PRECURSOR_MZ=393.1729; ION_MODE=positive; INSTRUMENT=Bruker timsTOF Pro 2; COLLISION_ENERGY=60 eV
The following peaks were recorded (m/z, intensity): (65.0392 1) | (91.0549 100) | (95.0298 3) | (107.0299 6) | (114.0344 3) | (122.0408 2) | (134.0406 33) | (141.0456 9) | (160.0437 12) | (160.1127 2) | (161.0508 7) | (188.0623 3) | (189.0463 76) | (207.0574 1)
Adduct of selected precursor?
[M+H]+
Assigned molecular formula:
C22H21FN4O2
What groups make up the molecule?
amide, lactam, benzene ring, pyrazole, aryl fluoride
Annotated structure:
O=C(NC1CCCN(Cc2ccccc2)C1=O)c1ccn(-c2ccccc2F)n1
